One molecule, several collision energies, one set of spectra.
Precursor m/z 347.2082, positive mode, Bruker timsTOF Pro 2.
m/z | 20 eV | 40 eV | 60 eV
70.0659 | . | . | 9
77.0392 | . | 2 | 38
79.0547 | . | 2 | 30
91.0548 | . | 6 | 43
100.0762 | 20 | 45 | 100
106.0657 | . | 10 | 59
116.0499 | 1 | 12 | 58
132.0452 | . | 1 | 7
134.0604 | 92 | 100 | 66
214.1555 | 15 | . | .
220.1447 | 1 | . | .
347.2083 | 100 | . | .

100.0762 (C5H10NO+) becomes the base peak at high energy, while 347.2083 (C18H27N4O3+) holds that role at low energy.
- Which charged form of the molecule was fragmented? [M+H]+
- Main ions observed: 214.1555 C10H20N3O2+; 134.0604 C8H8NO+; 116.0499 C8H6N+; 106.0657 C7H8N+; 100.0762 C5H10NO+; 91.0548 C7H7+; 79.0547 C6H7+; 77.0392 C6H5+
- Determine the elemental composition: C18H26N4O3
- SMILES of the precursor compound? c1(NC)ccccc1C(=O)N1CCN(C(=O)CN2CCOCC2)CC1
